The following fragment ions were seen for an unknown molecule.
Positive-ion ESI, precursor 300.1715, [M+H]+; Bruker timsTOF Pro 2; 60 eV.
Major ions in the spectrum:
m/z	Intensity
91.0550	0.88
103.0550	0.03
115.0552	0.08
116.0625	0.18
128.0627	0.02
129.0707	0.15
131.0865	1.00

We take [M+H]+, so the intact neutral weighs 300.1715 - 1.0073 = 299.1642 Da.
Mass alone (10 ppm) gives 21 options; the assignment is C17H21N3O2, error +2.8 ppm, RDBE 9.
Reading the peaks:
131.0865 C10H11+, loss of C7H11N3O2
129.0707 C10H9+, loss of C7H13N3O2
116.0625 C9H8+, loss of C8H14N3O2
115.0552 C9H7+, loss of C8H15N3O2
91.0550 C7H7+, loss of C10H15N3O2; benzyl/tropylium
Fragment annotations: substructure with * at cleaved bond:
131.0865 *C1CCCc2ccccc21
129.0707 *C1CCCc2ccccc21
116.0625 *CCCc1ccccc1*
115.0552 *CCCc1ccccc1*
Best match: Cc1noc(C(C)NC(=O)CC2CCCc3ccccc32)n1 [C17H21N3O2]
Record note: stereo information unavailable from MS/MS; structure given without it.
